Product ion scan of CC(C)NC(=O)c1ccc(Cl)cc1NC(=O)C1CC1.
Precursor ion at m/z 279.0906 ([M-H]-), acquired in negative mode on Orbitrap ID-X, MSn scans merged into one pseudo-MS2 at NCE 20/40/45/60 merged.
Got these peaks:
[279.0896,100]
[194.0378,54]
[126.0115,45]
[211.0644,15]
[219.0331,13]
[176.0716,7]
[108.0455,6]
[85.0292,6]
